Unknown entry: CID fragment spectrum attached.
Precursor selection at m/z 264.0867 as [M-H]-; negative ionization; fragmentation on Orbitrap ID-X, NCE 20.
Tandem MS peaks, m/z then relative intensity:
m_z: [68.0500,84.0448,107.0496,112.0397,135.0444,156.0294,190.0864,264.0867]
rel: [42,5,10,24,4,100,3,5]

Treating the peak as [M-H]- leaves a neutral of 264.0867 + 1.0073 = 265.0940 Da.
Candidate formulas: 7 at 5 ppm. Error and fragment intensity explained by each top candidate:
C7H16N5O4P -0.1 ppm, 100%
C8H16ClN5O3 -0.7 ppm, 45%
C14H16FNOS +1.2 ppm, 31%
C11H17F2NO2S -3.1 ppm, 98%
C13H15NO5 -3.9 ppm, 100%
Tie-break: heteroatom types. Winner C13H15NO5 (-3.9 ppm, RDBE 7); runner-up C7H16N5O4P needs more element kinds.
Annotated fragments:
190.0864 C11H12NO2-, loss of C2H2O3
156.0294 C6H6NO4-, loss of C7H8O
135.0444 C8H7O2-, loss of C5H7NO3
112.0397 C5H6NO2-, loss of C8H8O3
107.0496 C7H7O-, loss of C6H7NO4
84.0448 C4H6NO-, loss of C9H8O4
68.0500 C4H6N-, loss of C9H8O5
The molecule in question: 4-Cbz-Morpholine-3-carboxylic acid (C13H15NO5), SMILES O=C(O)C1COCCN1C(=O)OCc1ccccc1.
